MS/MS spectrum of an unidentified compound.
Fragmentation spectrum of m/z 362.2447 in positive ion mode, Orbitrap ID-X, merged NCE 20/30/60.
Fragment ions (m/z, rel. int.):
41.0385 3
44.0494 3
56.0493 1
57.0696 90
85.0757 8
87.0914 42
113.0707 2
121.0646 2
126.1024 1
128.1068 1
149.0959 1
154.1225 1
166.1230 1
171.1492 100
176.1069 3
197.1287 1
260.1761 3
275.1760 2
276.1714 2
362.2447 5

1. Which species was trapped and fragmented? [M+H]+
2. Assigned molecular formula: C20H31N3O3
3. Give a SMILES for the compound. COc1cccc(CCCNC(=O)N2CCN(C(=O)C(C)(C)C)CC2)c1
4. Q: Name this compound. 4-(2,2-dimethylpropanoyl)-N-[3-(3-methoxyphenyl)propyl]piperazine-1-carboxamide
